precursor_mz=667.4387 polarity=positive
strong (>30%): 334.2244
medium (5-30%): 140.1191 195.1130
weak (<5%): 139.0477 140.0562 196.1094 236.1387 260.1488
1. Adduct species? [2M+H]+
2. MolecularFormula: C17H27N5O2
3. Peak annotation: 334.2244 C17H28N5O2+, 195.1130 C10H15N2O2+, 140.1191 C7H14N3+
4. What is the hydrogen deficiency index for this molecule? 7
5. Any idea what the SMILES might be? CC(C)(C)c1cc(NC(=O)CCCc2nc(C(C)(C)C)no2)[nH]n1
6. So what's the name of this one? 4-(3-tert-butyl-1,2,4-oxadiazol-5-yl)-N-(3-tert-butyl-1H-pyrazol-5-yl)butanamide
7. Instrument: Bruker timsTOF Pro 2
8. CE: 20/40/60 eV combined
9. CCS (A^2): 262.1
